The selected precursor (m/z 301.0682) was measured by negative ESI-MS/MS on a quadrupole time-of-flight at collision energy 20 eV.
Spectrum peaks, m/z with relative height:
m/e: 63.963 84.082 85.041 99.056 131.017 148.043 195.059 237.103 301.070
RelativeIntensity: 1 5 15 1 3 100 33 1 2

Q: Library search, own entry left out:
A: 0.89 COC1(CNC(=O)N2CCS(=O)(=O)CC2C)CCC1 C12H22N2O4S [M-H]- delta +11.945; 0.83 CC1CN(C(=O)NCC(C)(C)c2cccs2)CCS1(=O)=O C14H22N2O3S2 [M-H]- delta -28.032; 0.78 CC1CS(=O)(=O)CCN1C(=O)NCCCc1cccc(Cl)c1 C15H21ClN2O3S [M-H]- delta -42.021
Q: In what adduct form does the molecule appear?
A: [M-H]-
Q: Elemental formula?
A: C12H18N2O3S2
Q: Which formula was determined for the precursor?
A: C12H17N2O3S2-
Q: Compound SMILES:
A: CC1CS(=O)(=O)CCN1C(=O)NCCc1cccs1
Q: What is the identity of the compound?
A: 3-methyl-1,1-dioxo-N-[2-(thiophen-2-yl)ethyl]-1lambda6-thiomorpholine-4-carboxamide
